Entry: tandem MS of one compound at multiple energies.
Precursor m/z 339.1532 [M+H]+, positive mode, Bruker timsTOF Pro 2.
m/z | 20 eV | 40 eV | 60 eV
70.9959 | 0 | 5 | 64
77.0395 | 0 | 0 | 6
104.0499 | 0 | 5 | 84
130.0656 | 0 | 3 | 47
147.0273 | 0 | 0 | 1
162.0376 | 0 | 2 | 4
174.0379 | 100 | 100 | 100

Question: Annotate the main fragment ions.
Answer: 174.0379 C10H8NS+; 130.0656 C9H8N+
Question: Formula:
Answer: C20H22N2OS
Question: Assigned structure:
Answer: Cc1ccccc1CC(CO)NCc1cnc(-c2ccccc2)s1
